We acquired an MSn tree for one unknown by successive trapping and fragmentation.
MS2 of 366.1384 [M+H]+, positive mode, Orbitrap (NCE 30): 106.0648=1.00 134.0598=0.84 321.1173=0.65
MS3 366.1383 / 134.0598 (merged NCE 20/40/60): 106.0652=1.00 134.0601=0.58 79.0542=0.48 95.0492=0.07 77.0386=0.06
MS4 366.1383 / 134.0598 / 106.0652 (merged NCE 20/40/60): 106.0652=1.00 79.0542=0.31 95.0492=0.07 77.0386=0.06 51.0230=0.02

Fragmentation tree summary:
C19H20N5OS+, minus C11H12N4S gives C8H8NO+, minus CO gives C7H8N+
{"formula": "C19H19N5OS", "smiles": "CCc1c(C#N)c(SC(C(N)=O)c2ccccc2)nc(N(C)C)c1C#N"}
